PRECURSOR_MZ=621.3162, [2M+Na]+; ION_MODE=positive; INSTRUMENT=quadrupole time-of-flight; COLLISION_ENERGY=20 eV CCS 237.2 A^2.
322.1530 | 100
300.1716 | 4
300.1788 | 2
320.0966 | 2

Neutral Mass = 299.1634
Formula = C17H21N3O2
Rdbe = 9
